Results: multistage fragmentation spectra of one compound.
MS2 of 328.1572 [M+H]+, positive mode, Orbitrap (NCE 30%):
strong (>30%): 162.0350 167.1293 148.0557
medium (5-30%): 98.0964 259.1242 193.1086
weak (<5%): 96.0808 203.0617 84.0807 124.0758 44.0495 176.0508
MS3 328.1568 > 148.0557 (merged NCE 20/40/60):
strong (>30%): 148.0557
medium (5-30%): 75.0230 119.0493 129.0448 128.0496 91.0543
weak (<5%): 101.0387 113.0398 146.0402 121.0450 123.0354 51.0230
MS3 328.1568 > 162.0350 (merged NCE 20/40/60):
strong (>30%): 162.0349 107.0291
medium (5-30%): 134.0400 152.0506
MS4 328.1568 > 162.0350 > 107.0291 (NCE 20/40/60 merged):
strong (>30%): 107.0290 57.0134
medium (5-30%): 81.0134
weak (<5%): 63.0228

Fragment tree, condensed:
C17H19FN5O+ -(C8H14N4)-> C9H5FNO+ -(C2HNO)-> C7H4F+
{"formula": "C17H18FN5O", "smiles": "O=C(c1cc2cc(F)ccc2[nH]1)N1CCCC(Cn2ccnn2)C1"}
